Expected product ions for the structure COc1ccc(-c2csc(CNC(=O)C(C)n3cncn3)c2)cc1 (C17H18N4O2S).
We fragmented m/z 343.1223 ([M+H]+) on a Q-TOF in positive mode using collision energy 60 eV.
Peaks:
30-100%: 144.0576	149.0063	159.0811	160.0349	164.0300	171.0272	172.0345	188.0294	203.0534
5-30%: 115.0547	158.0735	187.0220
Collision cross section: 183.6
